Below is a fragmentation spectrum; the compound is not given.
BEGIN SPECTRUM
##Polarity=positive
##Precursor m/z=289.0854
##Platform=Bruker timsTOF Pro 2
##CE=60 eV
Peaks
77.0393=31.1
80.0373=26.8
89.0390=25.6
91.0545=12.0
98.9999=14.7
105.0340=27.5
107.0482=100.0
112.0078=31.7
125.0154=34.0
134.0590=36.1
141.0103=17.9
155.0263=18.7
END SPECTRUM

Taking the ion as [M+H]+, the neutral mass is 289.0854 - 1.0073 = 288.0781 Da.
53 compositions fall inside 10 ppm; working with C14H13ClN4O (+1.2 ppm; RDBE 10).
Fragment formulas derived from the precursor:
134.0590 C8H8NO+, loss of C6H6ClN3
125.0154 C7H6Cl+, loss of C7H8N4O; chlorobenzyl
112.0078 C6H5Cl+, loss of C8H9N4O
107.0482 C7H7O+, loss of C7H7ClN4
77.0393 C6H5+, loss of C8H9ClN4O; phenyl
Fragment-to-structure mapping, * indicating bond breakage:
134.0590 *NCc1ccc(*)c(OC)c1
125.0154 *Cc1ccc(Cl)c(*)c1
112.0078 *c1ccc(Cl)c(*)c1
107.0482 *c1ccc(*)c(OC)c1
All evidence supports C14H13ClN4O with the connectivity COc1cc(CNc2cnc3[nH]ncc3c2)ccc1Cl.
